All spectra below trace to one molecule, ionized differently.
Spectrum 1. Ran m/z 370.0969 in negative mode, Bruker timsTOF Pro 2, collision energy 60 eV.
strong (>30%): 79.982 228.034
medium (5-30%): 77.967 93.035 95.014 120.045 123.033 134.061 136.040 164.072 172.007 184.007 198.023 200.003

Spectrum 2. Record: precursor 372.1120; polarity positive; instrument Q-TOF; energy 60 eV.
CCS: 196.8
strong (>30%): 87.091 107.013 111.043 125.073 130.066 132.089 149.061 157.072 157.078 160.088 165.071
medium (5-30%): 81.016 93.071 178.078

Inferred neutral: 371.1042 from 370.0969 as [M-H]-, 371.1047 from 372.1120 as [M+H]+
1. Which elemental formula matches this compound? C16H21NO7S
2. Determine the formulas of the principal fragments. from the [M+H]+ precursor, 157.072 C7H11NO3+, 149.061 C9H9O2+, 111.043 C6H7O2+, 107.013 C6H3O2+, 93.071 C7H9+
3. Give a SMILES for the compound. O=C(O)C1(CNS(=O)(=O)c2ccc3c(c2)OCCCO3)CCOCC1
